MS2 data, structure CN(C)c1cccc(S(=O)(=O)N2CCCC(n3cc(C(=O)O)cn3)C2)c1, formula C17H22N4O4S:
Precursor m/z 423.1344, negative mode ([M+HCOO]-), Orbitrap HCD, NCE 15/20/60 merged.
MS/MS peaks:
large (over 30%): 377.1285; 67.0296. medium (5 to 30%): 333.1387; 199.0539; 184.0431; 94.0656; 64.9697; 63.9619. small (up to 5%): 214.0648; 168.0117; 121.0765.
